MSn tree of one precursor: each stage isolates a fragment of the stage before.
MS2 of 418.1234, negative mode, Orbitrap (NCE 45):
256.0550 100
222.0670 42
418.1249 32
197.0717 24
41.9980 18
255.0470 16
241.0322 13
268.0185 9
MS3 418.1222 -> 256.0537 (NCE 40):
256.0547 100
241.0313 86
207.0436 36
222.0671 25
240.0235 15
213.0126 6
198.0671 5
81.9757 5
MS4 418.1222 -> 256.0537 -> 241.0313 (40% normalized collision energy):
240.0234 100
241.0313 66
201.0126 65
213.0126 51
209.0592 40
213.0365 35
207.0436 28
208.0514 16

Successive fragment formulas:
C23H20N3O3S- -(C10H10O2)-> C13H10N3OS- -(CH3)-> C12H7N3OS-
1. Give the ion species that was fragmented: [M-H]-
2. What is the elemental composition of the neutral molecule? C23H21N3O3S
3. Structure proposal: S1c2cc(NC(=O)CCc3cccc(OC)c3)ccc2N(C)C(=O)c2cccnc21
